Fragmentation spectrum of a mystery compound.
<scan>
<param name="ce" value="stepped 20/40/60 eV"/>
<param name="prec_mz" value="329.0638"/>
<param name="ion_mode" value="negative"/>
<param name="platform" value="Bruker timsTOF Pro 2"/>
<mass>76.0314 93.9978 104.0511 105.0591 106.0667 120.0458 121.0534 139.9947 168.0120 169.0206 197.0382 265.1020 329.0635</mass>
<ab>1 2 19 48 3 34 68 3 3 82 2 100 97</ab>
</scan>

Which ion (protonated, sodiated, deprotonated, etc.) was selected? [M-H]-. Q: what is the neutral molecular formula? C13H18N2O4S2. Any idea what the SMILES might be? CNS(=O)(=O)c1ccc(S(=O)(=O)N2CC=C(C)CC2)cc1.
